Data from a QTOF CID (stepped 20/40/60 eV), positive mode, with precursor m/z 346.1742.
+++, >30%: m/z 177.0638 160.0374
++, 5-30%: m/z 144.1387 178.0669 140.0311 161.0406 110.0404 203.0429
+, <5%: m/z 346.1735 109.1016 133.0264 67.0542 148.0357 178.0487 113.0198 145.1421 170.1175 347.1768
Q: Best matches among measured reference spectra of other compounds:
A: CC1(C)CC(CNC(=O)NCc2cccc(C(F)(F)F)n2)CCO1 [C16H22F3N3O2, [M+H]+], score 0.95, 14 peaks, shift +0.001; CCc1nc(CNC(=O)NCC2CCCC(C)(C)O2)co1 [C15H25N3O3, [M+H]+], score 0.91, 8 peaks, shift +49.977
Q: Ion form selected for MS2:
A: [M+H]+
Q: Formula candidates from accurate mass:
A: C16H22F3N3O2 (+1.5 ppm), C11H23ClF3N7 (+4.0 ppm), C13H23N5O6 (+6.1 ppm), C11H25F2N5O3S (+6.7 ppm), C14H30F2NO2PS (-9.8 ppm); 48 CHNOPSFCl formulas within 10 ppm
Q: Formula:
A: C16H22F3N3O2
Q: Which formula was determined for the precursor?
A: C16H23F3N3O2+
Q: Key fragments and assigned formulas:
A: 177.0638 C7H8F3N2+; 160.0374 C7H5F3N+; 144.1387 C8H18NO+
Q: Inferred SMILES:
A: O=C(NCc1cccc(C(F)(F)F)n1)NC(CO)C1CCCCC1
